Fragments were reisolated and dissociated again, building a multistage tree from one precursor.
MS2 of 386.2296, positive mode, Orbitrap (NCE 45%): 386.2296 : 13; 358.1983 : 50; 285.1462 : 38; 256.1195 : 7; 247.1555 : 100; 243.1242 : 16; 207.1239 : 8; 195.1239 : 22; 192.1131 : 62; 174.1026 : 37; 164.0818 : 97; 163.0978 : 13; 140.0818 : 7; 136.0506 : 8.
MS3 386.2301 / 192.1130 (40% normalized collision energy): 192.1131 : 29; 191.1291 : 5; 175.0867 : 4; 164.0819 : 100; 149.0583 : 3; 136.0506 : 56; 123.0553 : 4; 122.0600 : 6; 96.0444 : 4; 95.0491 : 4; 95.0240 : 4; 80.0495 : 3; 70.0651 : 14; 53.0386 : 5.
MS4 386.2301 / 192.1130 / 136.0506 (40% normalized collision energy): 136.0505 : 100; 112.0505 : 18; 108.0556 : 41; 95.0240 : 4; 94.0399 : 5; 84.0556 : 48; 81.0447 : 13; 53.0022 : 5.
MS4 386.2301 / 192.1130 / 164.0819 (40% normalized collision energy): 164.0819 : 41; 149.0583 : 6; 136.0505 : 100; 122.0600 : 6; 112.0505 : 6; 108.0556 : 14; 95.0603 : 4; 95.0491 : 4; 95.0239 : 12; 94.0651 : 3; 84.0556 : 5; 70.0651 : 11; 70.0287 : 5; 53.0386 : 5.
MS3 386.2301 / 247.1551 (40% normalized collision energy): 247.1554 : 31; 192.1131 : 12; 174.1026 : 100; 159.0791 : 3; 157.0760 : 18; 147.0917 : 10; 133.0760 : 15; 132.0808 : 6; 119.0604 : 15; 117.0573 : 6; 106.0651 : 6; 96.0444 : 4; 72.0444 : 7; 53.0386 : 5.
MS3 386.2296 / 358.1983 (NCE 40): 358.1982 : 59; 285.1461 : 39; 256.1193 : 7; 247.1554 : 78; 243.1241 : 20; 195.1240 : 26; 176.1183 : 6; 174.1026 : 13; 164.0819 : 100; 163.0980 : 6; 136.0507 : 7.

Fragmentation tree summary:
C19H28N7O2+, minus C9H14N4O gives C10H14N3O+, minus C4H8 gives C6H6N3O+
C19H28N7O2+, minus C9H14N4O gives C10H14N3O+, minus C2H4 gives C8H10N3O+
C19H28N7O2+, minus C6H9N3O gives C13H19N4O+
C19H28N7O2+, minus C2H4 gives C17H24N7O2+
{"adduct": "[M+H]+", "formula": "C19H27N7O2", "smiles": "CCOc1ccnc(NC2CCN(c3nc(C(=O)N(C)C)nc(C)c3C)C2)n1"}
